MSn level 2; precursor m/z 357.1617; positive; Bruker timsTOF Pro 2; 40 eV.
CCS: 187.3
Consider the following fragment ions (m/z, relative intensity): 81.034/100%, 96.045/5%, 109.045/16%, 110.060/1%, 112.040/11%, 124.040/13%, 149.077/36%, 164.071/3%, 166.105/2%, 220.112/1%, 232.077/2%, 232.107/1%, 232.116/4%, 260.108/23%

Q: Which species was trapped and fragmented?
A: [M+H]+
Q: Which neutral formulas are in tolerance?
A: C13H21FN8OS (+0.3 ppm), C20H21FN2O3 (+2.3 ppm), C18H26FO4P (-2.4 ppm), C12H20N8O5 (-3.5 ppm), C18H21ClN6 (+7.9 ppm); 70 CHNOPSFCl formulas within 10 ppm
Q: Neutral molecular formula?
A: C20H21FN2O3
Q: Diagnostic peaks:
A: 109.045 = fluorobenzyl
Q: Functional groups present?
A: amide, lactam, benzene ring, pyrrolidine, furan, aryl fluoride
Q: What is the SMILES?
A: O=C(C1CC(=O)N(Cc2ccco2)C1)N1CCC(c2ccc(F)cc2)C1
